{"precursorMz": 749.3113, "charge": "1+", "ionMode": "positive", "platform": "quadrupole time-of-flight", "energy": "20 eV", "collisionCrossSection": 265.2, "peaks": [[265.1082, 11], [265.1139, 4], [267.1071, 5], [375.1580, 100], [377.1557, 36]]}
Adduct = [2M+H]+
Formula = C19H23ClN4O2
Groups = amide, tertiary amine, benzene ring, piperazine, aryl chloride
Smiles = CC(c1nc(C2CC2)no1)N1CCN(C(=O)Cc2ccccc2Cl)CC1
